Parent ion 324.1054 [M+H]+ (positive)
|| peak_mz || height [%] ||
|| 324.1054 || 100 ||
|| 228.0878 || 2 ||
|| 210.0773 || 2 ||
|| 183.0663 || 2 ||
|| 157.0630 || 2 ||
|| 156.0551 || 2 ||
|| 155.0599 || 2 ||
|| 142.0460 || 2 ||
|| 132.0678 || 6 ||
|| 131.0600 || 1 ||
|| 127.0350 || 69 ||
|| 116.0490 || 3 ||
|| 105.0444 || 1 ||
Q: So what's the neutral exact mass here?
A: 323.0983
Q: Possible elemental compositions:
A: C17H11F2N5 (-0.4 ppm), C11H21N3O4S2 (+2.4 ppm), C14H20F3NS2 (-2.5 ppm); 28 CHNOPSFCl formulas within 5 ppm
Q: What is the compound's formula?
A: C17H11F2N5
Q: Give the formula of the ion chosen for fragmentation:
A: C17H12F2N5+
Q: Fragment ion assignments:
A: 127.0350 C7H5F2+
Q: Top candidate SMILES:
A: Fc1cc(F)cc(Cc2nc3nccc(-c4ccccn4)n3n2)c1
Q: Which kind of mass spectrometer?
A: Orbitrap ID-X
Q: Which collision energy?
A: stepped or merged NCE 20/60
